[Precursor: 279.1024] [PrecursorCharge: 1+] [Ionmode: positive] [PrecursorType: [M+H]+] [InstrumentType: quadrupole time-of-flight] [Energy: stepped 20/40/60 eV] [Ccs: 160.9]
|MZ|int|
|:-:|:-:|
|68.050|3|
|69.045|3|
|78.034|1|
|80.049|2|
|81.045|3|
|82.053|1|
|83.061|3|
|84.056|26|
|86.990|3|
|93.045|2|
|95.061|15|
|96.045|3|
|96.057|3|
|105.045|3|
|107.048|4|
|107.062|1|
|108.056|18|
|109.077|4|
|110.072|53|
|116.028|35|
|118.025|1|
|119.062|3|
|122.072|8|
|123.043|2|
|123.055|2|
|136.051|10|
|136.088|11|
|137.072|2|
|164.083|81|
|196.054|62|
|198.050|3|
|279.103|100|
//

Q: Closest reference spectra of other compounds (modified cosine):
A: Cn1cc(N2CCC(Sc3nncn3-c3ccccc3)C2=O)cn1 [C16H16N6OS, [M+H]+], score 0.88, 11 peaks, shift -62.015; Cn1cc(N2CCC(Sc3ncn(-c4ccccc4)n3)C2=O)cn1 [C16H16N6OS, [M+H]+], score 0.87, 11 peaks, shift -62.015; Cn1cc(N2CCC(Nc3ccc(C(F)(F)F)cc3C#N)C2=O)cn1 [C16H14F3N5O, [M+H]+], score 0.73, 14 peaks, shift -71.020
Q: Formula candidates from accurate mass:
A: C11H20ClN2O2P (+0.1 ppm), C11H14N6OS (+0.5 ppm), C18H14O3 (+3.0 ppm), C5H17Cl2FN8 (+5.0 ppm), C15H18O3S (-9.1 ppm); 31 CHNOPSFCl formulas within 10 ppm
Q: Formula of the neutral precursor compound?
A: C11H14N6OS
Q: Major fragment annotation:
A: 196.054 C8H10N3OS+; 164.083 C8H10N3O+; 136.088 C7H10N3+; 116.028 C3H6N3S+; 110.072 C5H8N3+; 108.056 C5H6N3+; 95.061 C5H7N2+; 84.056 C3H6N3+
Q: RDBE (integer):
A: 8
Q: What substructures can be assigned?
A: lactam; thioether; pyrazole
Q: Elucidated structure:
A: Cn1cc(N2CCC(Sc3ncnn3C)C2=O)cn1
